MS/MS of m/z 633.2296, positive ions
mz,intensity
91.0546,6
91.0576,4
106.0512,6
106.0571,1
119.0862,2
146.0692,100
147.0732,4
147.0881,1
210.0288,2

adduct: [2M+Na]+
formula: C15H19N3O2S
fragments: 146.0692 C6H9N3Na+; 91.0546 C7H7+
smiles: S(=O)(=O)(Cc1nc(C2CC2)n[nH]1)C(CC)c1ccccc1
name: 3-cyclopropyl-5-[(1-phenylpropanesulfonyl)methyl]-1H-1,2,4-triazole
instrument: Bruker timsTOF Pro 2
collision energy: 60 eV
ccs: 248.4
